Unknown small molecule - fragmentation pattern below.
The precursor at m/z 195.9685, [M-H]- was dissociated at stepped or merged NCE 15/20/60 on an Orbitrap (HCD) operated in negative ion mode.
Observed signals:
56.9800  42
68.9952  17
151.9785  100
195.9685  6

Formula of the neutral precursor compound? C5H2F3NO2S
Deduced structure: O=C(O)c1csc(C(F)(F)F)n1
